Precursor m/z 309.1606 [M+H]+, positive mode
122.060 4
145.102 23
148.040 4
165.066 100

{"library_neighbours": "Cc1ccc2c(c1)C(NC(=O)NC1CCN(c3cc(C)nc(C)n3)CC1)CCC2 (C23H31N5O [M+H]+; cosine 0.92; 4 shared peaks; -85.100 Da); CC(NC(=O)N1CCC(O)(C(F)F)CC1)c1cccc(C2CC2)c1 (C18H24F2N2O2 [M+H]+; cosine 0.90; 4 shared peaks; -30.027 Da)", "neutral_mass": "308.1525", "formula": "C19H20N2O2", "fragments": "165.066 C8H9N2O2+, 148.040 C8H6NO2+, 145.102 C11H13+, 122.060 C7H8NO+", "smiles": "CC1(NC(=O)c2ccc(C(N)=O)cc2)CCc2ccccc2C1", "name": "N1-(2-methyl-1,2,3,4-tetrahydronaphthalen-2-yl)benzene-1,4-dicarboxamide", "instrument": "Bruker timsTOF Pro 2", "collision_energy": "20 eV", "ccs": "256.1"}
